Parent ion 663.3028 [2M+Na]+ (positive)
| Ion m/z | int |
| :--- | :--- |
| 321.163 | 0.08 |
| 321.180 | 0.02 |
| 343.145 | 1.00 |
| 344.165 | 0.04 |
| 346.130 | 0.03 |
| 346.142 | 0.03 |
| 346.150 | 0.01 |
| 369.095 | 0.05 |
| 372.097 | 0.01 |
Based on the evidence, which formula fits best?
C17H24N2O2S
Fragmentation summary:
343.145 C17H24N2NaO2S+
Instrument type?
Bruker timsTOF Pro 2
Energy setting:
20 eV
Collision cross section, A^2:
252.6
